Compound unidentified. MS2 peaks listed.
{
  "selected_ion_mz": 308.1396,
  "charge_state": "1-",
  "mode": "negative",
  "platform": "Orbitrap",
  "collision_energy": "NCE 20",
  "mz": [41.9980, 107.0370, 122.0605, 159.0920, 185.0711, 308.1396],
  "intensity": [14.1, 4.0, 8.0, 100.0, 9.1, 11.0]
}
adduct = [M-H]-
formula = C18H19N3O2
smiles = COc1ccccc1NC(=O)NCCc1c[nH]c2ccccc12
